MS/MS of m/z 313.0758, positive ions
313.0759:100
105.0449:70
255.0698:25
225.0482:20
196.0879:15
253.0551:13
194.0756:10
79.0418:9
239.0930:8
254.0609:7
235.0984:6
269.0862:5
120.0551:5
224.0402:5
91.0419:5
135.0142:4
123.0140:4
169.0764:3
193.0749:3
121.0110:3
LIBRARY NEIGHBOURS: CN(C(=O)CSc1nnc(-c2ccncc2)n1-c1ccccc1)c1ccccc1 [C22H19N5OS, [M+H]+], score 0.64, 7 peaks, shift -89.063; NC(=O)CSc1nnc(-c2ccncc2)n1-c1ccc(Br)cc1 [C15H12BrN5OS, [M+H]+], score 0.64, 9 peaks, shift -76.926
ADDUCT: [M+H]+
NEUTRAL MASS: 312.0681
CANDIDATE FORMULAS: C15H12N4O2S (+1.4 ppm), C13H19Cl2FO3 (-3.2 ppm), C7H16F4N4OS2 (-5.3 ppm), C17H10F2N2O2 (-8.0 ppm); 74 CHNOPSFCl formulas within 10 ppm
FORMULA: C15H12N4O2S
FRAGMENTS: 269.0862 C14H13N4S+, 255.0698 C13H11N4S+, 253.0551 C13H9N4S+, 79.0418 C5H5N+
RDBE: 12
SMILES: O=C(O)CSc1nnc(-c2ccncc2)n1-c1ccccc1
INSTRUMENT: Bruker timsTOF Pro 2
COLLISION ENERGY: 20/40/60 eV combined
CCS: 174.6
